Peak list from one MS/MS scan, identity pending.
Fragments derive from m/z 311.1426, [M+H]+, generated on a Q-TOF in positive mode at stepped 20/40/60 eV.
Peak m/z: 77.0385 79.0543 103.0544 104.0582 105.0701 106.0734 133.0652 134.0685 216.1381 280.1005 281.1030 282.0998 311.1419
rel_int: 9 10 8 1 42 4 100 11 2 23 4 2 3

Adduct [M+H]+ -> M = 311.1426 - 1.0073 = 310.1353 Da
37 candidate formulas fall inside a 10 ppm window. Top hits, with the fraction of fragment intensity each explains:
C13H16F2N6O -0.1 ppm, 90%
C15H22N2O3S +0.7 ppm, 95%
C23H18O -1.4 ppm, 78%
C15H19FN2O4 +7.9 ppm, 84%
Fragment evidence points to C15H22N2O3S; deviation +0.7 ppm, 6 rings plus double bonds.
Peak-by-peak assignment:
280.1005 C14H18NO3S+, loss of methylamine (CH5N)
133.0652 C9H9O+, loss of C6H14N2O2S
105.0701 C8H9+, loss of C7H14N2O3S
103.0544 C8H7+, loss of C7H16N2O3S
77.0385 C6H5+, loss of C9H18N2O3S; phenyl
Explained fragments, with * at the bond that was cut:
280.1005 *S(=O)(=O)CC1CCCN1C(=O)c1ccc(C)c(C)c1
133.0652 *C(=O)c1ccc(C)c(C)c1
105.0701 *c1ccc(C)c(C)c1
103.0544 *c1ccc(C)c(C)c1
Confirmed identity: 1-[1-(3,4-dimethylbenzoyl)pyrrolidin-2-yl]-N-methylmethanesulfonamide, C15H22N2O3S, CNS(=O)(=O)CC1CCCN1C(=O)c1ccc(C)c(C)c1
